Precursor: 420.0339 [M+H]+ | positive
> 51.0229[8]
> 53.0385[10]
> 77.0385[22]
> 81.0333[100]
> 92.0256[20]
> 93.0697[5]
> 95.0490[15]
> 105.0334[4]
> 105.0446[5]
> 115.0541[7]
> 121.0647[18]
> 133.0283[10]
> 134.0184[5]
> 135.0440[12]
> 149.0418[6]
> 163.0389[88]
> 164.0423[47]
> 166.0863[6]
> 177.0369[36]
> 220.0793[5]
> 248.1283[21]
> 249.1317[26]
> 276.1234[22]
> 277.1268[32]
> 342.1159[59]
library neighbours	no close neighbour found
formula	C16H18ClNO6S2
fragments	81.0333 C5H5O+; 77.0385 C6H5+; 53.0385 C4H5+
diagnostic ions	77.0385 = phenyl
smiles	COc1ccc(S(=O)(=O)N2CCC(S(=O)(=O)Cc3ccco3)C2)cc1Cl
instrument	Orbitrap ID-X, MSn scans merged into one pseudo-MS2
collision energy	stepped or merged NCE 15/20/40/60
